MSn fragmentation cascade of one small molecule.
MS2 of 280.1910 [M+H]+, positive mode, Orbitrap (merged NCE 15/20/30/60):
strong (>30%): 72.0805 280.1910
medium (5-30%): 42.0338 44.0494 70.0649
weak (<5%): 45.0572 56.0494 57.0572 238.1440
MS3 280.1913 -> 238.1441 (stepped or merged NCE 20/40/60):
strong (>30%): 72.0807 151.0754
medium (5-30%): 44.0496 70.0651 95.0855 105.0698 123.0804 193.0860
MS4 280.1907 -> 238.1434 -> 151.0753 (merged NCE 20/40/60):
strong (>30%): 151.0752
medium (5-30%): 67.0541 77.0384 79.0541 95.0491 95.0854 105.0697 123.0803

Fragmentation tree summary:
C16H26NO3+ -(C3H6)-> C13H20NO3+ -(C4H9NO)-> C9H11O2+
Formula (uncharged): C16H25NO3
Title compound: Moxisylyte
Report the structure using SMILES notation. C(C)(=O)Oc1cc(C(C)C)c(OCCN(C)C)cc1C
